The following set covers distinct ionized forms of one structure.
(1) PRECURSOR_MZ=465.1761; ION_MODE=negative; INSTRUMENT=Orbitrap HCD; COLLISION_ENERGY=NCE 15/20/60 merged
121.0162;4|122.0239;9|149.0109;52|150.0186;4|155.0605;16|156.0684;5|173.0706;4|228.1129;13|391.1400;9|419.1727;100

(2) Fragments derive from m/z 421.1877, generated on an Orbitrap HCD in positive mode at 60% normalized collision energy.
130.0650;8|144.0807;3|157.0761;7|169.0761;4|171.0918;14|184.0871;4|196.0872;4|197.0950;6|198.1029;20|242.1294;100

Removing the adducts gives 420.1779 from 465.1761 as [M+HCOO]-; 420.1804 from 421.1877 as [M+H]+.
1. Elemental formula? C23H24N4O4
2. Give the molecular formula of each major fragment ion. from the [M+HCOO]- precursor, 391.1400 C21H19N4O4-; 228.1129 C13H14N3O-; 156.0684 C10H8N2-; 155.0605 C10H7N2-; 122.0239 C6H4NO2-
3. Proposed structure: O=C(Cn1cc(-c2ccccc2)c(N2CCOCC2)n1)Nc1ccc2c(c1)OCCO2
